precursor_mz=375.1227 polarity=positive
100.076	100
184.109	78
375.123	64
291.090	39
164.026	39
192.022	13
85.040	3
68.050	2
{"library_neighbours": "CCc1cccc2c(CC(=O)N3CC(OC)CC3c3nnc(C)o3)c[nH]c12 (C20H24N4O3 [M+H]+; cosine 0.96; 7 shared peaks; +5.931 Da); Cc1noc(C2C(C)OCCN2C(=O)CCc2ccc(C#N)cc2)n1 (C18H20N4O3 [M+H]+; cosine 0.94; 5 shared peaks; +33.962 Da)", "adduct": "[M+H]+", "neutral_mass": "374.1146", "formula": "C18H19ClN4O3", "fragments": "291.090 C15H16ClN2O2+, 192.022 C10H7ClNO+, 184.109 C8H14N3O2+, 164.026 C9H7ClN+, 100.076 C5H10NO+", "groups": "amide; methoxy; benzene ring; indole; pyrrolidine; aryl chloride", "smiles": "COC1CC(c2nnc(C)o2)N(C(=O)Cc2c[nH]c3ccc(Cl)cc23)C1", "name": "2-(5-chloro-1H-indol-3-yl)-1-[(2R,4S)-4-methoxy-2-(5-methyl-1,3,4-oxadiazol-2-yl)pyrrolidin-1-yl]ethan-1-one", "instrument": "Bruker timsTOF Pro 2", "collision_energy": "20 eV", "ccs": "180.2"}
